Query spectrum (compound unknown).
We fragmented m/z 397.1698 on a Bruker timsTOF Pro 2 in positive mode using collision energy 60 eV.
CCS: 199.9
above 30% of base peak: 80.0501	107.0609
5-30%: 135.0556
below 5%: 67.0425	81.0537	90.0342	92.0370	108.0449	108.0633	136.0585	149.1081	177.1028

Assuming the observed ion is [M+H]+, M is 397.1698 - 1.0073 = 396.1625 Da.
Formula: C21H24N4O2S, +1.3 ppm, RDBE 12 (one of 117 candidates at 10 ppm).
Going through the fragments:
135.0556 C7H7N2O+, loss of C14H18N2OS
107.0609 C6H7N2+, loss of C15H18N2O2S
Final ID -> c1(C)ccc(OC)c(-c2csc(NC(=O)c3cnn(C(C)C)c3C3CC3)n2)c1 | C21H24N4O2S
